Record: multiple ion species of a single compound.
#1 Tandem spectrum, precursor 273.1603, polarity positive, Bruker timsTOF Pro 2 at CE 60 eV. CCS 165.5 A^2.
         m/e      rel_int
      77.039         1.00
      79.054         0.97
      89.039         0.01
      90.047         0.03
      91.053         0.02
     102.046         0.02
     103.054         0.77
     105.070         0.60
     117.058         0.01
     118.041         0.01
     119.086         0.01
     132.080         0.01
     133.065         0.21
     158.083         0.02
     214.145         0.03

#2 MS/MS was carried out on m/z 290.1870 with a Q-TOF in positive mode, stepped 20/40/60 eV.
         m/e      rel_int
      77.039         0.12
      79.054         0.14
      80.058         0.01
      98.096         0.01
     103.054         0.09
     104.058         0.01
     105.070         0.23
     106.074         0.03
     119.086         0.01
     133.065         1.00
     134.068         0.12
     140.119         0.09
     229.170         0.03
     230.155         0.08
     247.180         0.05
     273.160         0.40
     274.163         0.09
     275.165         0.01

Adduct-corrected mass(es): 289.1796 from 273.1603 as [M+H-NH3]+, 289.1797 from 290.1870 as [M+H]+.
Formula	C16H23N3O2
Fragments	from the [M+H]+ precursor, 273.160 C16H21N2O2+, 133.065 C9H9O+, 105.070 C8H9+, 79.054 C6H7+, 77.039 C6H5+
Smiles	CCc1ccc(C(=O)N2CCCCC2CNC(N)=O)cc1
